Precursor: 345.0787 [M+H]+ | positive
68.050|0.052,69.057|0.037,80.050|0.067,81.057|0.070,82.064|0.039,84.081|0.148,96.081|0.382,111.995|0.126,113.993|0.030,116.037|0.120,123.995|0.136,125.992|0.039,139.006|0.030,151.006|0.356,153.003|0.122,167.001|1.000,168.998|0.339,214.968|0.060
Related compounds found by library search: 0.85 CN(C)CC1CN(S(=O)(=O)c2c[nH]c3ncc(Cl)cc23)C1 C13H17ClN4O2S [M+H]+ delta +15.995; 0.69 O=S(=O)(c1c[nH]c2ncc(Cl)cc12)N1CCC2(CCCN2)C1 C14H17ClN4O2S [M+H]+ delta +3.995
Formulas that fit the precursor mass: C13H17ClN4O3S (+1.3 ppm), C11H18F6OS2 (+3.2 ppm), C11H8N10O4 (-4.6 ppm), C12H21ClO7S (+5.1 ppm); 116 CHNOPSFCl formulas within 10 ppm
Which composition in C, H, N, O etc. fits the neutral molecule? C13H17ClN4O3S
functional_groups: alcohol, tertiary amine, sulfonamide, pyridine, pyrrolidine, aryl chloride
SMILES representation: C1CC(O)(CNS(=O)(=O)c2c[nH]c3ncc(Cl)cc23)CN1C
Any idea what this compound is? 5-chloro-N-[(3-hydroxy-1-methylpyrrolidin-3-yl)methyl]-1H-pyrrolo[2,3-b]pyridine-3-sulfonamide
Instrument: Bruker timsTOF Pro 2
CE: 60 eV
CCS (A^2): 182.0
